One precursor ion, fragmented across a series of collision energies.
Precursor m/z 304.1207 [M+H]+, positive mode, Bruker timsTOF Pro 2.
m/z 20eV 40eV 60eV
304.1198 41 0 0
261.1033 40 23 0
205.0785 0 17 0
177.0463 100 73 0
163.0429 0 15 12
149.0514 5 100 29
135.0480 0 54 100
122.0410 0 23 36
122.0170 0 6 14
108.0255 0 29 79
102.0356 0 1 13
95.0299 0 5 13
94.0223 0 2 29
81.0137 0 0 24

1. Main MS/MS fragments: 163.0429 C7H4FN4+; 108.0255 C6H3FN+; 95.0299 C6H4F+; 94.0223 C6H3F+
2. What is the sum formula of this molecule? C14H14FN5O2
3. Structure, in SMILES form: Cc1nnnn1-c1ccc(C(=O)N2C3COCC2C3)c(F)c1
4. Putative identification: 6-[2-fluoro-4-(5-methyl-1H-1,2,3,4-tetrazol-1-yl)benzoyl]-3-oxa-6-azabicyclo[3.1.1]heptane
